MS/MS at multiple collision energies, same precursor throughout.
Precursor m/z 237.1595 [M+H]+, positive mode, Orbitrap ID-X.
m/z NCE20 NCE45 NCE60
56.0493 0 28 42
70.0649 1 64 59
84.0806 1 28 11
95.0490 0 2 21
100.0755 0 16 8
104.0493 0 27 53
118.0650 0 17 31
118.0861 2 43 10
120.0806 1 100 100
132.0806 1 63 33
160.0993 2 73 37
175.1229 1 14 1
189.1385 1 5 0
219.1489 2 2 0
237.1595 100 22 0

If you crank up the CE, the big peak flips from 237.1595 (C13H21N2O2+) to 120.0806 (C8H10N+).
{"fragments": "175.1229 C11H15N2+, 160.0993 C10H12N2+, 132.0806 C9H10N+, 120.0806 C8H10N+, 118.0861 C5H12NO2+, 118.0650 C8H8N+, 104.0493 C7H6N+, 100.0755 C5H10NO+", "formula": "C13H20N2O2", "smiles": "OCC(O)CN1CCN(c2ccccc2)CC1"}
